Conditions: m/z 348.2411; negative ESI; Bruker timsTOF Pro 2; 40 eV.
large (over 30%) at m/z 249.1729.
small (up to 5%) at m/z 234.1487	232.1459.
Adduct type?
[M-H]-
Possible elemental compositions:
C18H31N5O2 (+1.7 ppm), C18H39NOS2 (+3.1 ppm), C13H29F2N9 (-8.7 ppm), C18H36FNO2S (+9.4 ppm); 12 CHNOPSFCl formulas within 10 ppm
Identify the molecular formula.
C18H31N5O2
What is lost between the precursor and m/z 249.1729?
C5H9NO
Does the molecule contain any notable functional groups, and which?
amide; urea; piperidine; imidazole
Canonical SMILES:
CCc1nc(C(=O)N2CCCC(C(C)NC(=O)NC(C)(C)C)C2)c[nH]1
